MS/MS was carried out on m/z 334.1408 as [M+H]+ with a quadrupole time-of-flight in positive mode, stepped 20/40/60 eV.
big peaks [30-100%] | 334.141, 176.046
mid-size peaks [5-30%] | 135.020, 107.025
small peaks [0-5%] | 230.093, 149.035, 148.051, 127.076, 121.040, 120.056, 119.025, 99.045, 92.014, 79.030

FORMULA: C16H19N3O5
SMILES: CCOC(=O)C1(C(=O)Nc2cnc3onc(C)c3c2)CCOCC1
